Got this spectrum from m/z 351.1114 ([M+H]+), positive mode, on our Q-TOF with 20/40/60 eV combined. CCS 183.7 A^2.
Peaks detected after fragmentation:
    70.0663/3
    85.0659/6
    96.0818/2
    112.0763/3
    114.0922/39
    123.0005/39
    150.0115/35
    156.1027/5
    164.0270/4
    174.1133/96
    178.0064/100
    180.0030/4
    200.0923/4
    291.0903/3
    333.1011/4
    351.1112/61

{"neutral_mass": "350.1033", "precursor_ion": "C17H20ClN2O4+", "fragments": "178.0064 C9H5ClNO+, 174.1133 C8H16NO3+, 114.0922 C6H12NO+", "formula": "C17H19ClN2O4", "rdbe": "9", "groups": "carboxylic acid; amide; benzene ring; indole; aryl chloride", "smiles": "c1(C(=O)N(CCC(=O)O)CC2CCCO2)cc2ccc(Cl)cc2[nH]1"}
